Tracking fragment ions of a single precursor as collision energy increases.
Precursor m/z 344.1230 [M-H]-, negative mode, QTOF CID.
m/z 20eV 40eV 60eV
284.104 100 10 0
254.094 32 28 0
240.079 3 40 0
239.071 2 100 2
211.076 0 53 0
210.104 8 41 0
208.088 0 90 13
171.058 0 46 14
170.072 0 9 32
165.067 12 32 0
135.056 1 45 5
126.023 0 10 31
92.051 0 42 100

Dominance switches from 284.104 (C15H14N3O3-) to 92.051 (C6H6N-) across the collision energy range.
Q: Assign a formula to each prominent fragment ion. 284.104 C15H14N3O3-, 210.104 C13H12N3-, 208.088 C13H10N3-, 171.058 C7H8FN2O2-, 170.072 C10H8N3-, 165.067 C8H9N2O2-, 135.056 C7H7N2O-, 92.051 C6H6N-
Candidate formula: C15H18F3N3O3
Suggested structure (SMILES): O=C(CNC(=O)C1COCCN1CC(F)(F)F)Nc1ccccc1
